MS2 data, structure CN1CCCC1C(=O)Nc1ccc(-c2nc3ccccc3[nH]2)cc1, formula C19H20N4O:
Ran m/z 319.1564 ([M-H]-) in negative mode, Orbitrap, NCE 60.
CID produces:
[
207.0796 = 100 [C13H9N3-]
234.0668 = 27 [C14H8N3O-]
236.0824 = 8 [C14H10N3O-]
218.0718 = 6 [C14H8N3-]
208.0874 = 5 [C13H10N3-]
180.0687 = 5
247.0746 = 5 [C15H9N3O-]
220.0875 = 3 [C14H10N3-]
]
